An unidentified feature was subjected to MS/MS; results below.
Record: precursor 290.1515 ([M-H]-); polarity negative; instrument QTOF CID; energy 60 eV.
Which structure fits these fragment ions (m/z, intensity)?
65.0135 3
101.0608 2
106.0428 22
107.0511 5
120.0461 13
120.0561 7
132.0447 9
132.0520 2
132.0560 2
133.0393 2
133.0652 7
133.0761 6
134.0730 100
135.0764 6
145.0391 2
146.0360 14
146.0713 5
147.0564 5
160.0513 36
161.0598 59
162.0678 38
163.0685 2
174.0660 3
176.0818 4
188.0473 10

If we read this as [M-H]-, the neutral should be 290.1515 + 1.0073 = 291.1588 Da.
For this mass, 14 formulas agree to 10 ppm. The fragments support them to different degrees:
C15H21N3O3 +1.7 ppm, 98%
C9H22N7O2P +5.2 ppm, 80%
C8H18FN9O2 +7.0 ppm, 95%
Coverage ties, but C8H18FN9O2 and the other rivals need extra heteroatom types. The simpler C15H21N3O3 is right (+1.7 ppm; RDBE 7).
Fragment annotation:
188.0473 C9H6N3O2-, loss of C6H14O
162.0678 C8H8N3O-, loss of C7H12O2
160.0513 C8H6N3O-, loss of C7H14O2
147.0564 C8H7N2O-, loss of C7H13NO2
146.0360 C7H4N3O-, loss of C8H16O2
134.0730 C7H8N3-, loss of C8H12O3
133.0761 C8H9N2-, loss of C7H11NO3
132.0447 C8H6NO-, loss of C7H14N2O2
120.0561 C6H6N3-, loss of C9H14O3
Substructures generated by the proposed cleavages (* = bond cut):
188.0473 *C(=O)Nc1cc(-c2ccoc2C)nn1*
162.0678 *Nc1cc(-c2ccoc2C)nn1*
160.0513 *Nc1cc(-c2ccoc2C)nn1*
147.0564 *c1cc(-c2ccoc2C)nn1*
With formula C15H21N3O3, the structure that explains the spectrum is Cc1occc1-c1cc(NC(=O)CC(C)C)n(CCO)n1.
